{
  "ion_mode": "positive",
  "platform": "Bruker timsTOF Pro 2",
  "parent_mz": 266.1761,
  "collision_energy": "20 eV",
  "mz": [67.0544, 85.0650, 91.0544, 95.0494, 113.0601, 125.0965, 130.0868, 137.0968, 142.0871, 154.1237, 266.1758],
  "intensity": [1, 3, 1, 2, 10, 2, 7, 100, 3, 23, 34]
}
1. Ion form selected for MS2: [M+H]+
2. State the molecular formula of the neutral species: C15H23NO3
3. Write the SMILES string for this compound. O=C(C1CCCOC1)N1CC2(CCCO2)C1C1CC1
4. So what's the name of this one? 1-cyclopropyl-2-(oxane-3-carbonyl)-5-oxa-2-azaspiro[3.4]octane
